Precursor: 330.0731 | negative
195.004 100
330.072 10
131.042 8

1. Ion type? [M-H]-
2. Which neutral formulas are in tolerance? C13H15F2N3O3S (+0.5 ppm), C9H22N3O4PS2 (+4.4 ppm), C13H10FN7O3 (-7.7 ppm); 76 CHNOPSFCl formulas within 10 ppm
3. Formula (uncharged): C13H15F2N3O3S
4. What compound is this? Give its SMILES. CCc1ccc(O)c(NS(=O)(=O)c2cnn(CC(F)F)c2)c1
5. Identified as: 1-(2,2-difluoroethyl)-N-(5-ethyl-2-hydroxyphenyl)-1H-pyrazole-4-sulfonamide
6. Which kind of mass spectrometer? Bruker timsTOF Pro 2
7. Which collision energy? 20 eV
8. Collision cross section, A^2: 182.0
